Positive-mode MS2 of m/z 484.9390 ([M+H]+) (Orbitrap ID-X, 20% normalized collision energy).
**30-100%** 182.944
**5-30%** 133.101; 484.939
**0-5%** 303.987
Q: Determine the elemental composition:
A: C18H14BrClN2O3S2
Q: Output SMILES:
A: O=C(N=C1SC2CS(=O)(=O)CC2N1c1ccc(Cl)cc1)c1ccc(Br)cc1
